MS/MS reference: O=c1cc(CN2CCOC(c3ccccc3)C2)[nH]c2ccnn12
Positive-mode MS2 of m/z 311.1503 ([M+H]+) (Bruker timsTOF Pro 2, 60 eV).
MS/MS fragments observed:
91.0549 47 C7H7+
105.0707 36 C8H9+
115.0551 48 C9H7+
117.0581 58 C8H7N+
120.0567 87 C6H6N3+
123.0562 29
130.0664 100 C9H8N+
132.0821 84 C9H10N+
Collision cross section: 176.7
